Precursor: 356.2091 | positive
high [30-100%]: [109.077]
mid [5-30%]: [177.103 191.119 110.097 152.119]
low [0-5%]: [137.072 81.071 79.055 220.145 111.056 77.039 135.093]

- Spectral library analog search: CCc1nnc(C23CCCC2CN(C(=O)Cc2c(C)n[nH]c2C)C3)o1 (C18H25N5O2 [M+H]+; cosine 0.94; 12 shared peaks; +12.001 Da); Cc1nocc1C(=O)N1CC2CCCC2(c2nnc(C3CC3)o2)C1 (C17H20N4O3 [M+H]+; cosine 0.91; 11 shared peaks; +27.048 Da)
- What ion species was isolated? [M+H]+
- So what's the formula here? C19H25N5O2
- Can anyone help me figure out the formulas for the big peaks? 191.119 C11H15N2O+, 177.103 C10H13N2O+, 152.119 C8H14N3+, 137.072 C7H9N2O+, 110.097 C7H12N+, 109.077 C6H9N2+, 81.071 C6H9+, 79.055 C6H7+
- Inferred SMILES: Cc1n[nH]c(C)c1CC(=O)N1CC2CCCC2(c2nnc(C3CC3)o2)C1
- Instrument: Bruker timsTOF Pro 2
- CE: 60 eV
- CCS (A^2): 187.8
